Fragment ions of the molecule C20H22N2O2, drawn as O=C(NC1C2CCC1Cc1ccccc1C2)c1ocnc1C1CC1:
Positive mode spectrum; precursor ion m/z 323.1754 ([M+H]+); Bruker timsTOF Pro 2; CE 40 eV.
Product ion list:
171.118, 4
153.067, 11
143.087, 18
141.071, 4
136.040, 11
129.071, 100
128.063, 17
127.055, 4
125.035, 2
117.071, 19
115.055, 8
108.045, 8
105.071, 5
91.055, 12
80.051, 4
Collision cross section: 178.4
